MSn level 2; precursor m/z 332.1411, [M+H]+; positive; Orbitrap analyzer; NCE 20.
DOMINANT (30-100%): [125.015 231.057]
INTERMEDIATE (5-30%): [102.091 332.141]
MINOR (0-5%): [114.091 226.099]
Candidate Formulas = C19H22ClNO2 (-0.3 ppm), C11H24Cl2FN5O (-1.1 ppm), C12H22ClN7S (-2.3 ppm), C15H23FNO4P (-3.2 ppm), C13H17N9S (+3.2 ppm); 26 CHNOPSFCl formulas within 5 ppm
Formula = C19H22ClNO2
Diagnostic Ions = 125.015 = chlorobenzyl
Smiles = c1ccc(OCc2ccc(Cl)cc2)c(CNCC2CCCO2)c1
